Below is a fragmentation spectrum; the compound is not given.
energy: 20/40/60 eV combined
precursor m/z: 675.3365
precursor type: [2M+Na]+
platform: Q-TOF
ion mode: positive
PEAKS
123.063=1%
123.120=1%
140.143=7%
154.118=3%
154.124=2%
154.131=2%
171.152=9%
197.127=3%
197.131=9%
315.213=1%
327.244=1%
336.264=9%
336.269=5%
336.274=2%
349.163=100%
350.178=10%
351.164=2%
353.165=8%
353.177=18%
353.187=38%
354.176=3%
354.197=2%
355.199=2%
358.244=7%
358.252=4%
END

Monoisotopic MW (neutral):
326.1743
What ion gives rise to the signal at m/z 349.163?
C18H22N4NaO2+
Assigned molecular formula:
C18H22N4O2
Write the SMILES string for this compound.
c12ccccc1CCN(C(=O)Nc1cc(COC)ncn1)C2CC
Annotated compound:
1-ethyl-N-[6-(methoxymethyl)pyrimidin-4-yl]-1,2,3,4-tetrahydroisoquinoline-2-carboxamide
